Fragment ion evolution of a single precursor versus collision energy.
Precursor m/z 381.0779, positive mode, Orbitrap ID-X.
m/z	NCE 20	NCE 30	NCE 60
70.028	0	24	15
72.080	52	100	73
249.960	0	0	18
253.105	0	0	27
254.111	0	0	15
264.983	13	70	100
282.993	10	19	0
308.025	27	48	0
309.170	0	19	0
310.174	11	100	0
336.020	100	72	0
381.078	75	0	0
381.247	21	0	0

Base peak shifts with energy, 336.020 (C14H11ClN3O3S+) first, then 264.983 (C11H6ClN2O2S+) at the top of the ramp.
1. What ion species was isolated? [M+H]+
2. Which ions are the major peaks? 336.020 C14H11ClN3O3S+, 308.025 C13H11ClN3O2S+, 264.983 C11H6ClN2O2S+, 72.080 C4H10N+, 70.028 C3H4NO+
3. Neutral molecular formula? C16H17ClN4O3S
4. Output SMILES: COc1ccc(Cl)c2sc(N(CCN(C)C)C(=O)c3ccno3)nc12
